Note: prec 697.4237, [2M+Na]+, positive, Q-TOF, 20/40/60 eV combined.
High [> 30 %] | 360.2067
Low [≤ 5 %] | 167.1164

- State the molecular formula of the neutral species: C18H28FN3O2
- Which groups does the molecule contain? amide, urea, benzene ring, aryl fluoride
- Structural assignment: CN(CC(=O)NC(C)(C)C)C(=O)NCC(C)(C)c1ccccc1F
- Compound: N-tert-butyl-2-({[2-(2-fluorophenyl)-2-methylpropyl]carbamoyl}(methyl)amino)acetamide
